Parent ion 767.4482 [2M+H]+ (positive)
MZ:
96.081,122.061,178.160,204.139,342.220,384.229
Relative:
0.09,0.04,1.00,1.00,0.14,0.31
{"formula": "C22H29N3O3", "smiles": "COc1cc(NC(=O)c2cc(C)n(C3CCCCC3)c2C)ccc1NC(C)=O", "instrument": "Bruker timsTOF Pro 2", "collision_energy": "60 eV", "ccs": "288.4"}
